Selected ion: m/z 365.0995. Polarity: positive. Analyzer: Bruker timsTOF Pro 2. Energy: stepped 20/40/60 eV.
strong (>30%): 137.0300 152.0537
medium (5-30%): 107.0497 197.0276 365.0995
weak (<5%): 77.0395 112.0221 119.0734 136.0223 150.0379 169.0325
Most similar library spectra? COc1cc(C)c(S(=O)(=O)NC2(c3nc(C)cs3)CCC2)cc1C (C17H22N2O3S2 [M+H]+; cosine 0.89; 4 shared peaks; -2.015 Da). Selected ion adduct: [M+H]+. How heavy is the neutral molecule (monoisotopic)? 364.0915. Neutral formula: C17H20N2O3S2. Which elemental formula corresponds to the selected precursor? C17H21N2O3S2+. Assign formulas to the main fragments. 197.0276 C9H9O3S+, 152.0537 C8H10NS+, 137.0300 C7H7NS+, 112.0221 C5H6NS+. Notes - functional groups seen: amide; sulfone; benzene ring; thiazole. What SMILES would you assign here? Cc1csc(C2(NC(=O)c3cc(S(C)(=O)=O)ccc3C)CCC2)n1. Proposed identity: 5-methanesulfonyl-2-methyl-N-[1-(4-methyl-1,3-thiazol-2-yl)cyclobutyl]benzamide.
